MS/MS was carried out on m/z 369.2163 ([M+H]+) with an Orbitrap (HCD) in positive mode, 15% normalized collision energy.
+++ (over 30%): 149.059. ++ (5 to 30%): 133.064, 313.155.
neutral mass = 368.2100
formula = C22H28N2O3
fragments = 313.155 C18H21N2O3+, 149.059 C9H9O2+, 133.064 C9H9O+
rdbe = 10
class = Benzoic acids and derivatives
smiles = COc1cccc(C(=O)NN(C(=O)c2cc(C)cc(C)c2)C(C)(C)C)c1C
name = Methoxyfenozide
